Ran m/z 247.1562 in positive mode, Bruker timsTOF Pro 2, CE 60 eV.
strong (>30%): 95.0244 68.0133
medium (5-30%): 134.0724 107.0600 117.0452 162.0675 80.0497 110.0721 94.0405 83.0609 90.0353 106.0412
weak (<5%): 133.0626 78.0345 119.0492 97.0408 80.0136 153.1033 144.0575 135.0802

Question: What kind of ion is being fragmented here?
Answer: [M+H]+
Question: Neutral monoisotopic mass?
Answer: 246.1481
Question: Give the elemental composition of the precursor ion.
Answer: C13H19N4O+
Question: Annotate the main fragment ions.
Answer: 162.0675 C8H8N3O+; 134.0724 C7H8N3+; 117.0452 C7H5N2+; 106.0412 C5H4N3+; 94.0405 C4H4N3+; 80.0497 C5H6N+; 78.0345 C5H4N+; 68.0133 C3H2NO+
Question: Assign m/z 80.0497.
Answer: C5H6N+
Question: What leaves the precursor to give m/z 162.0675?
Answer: C5H11N
Question: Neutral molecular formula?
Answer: C13H18N4O
Question: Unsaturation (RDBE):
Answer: 7
Question: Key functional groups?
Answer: amide, aniline nitrogen, pyrimidine
Question: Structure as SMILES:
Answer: c1(N)nc(C2CC2)ncc1C(=O)N1CC(CC)C1
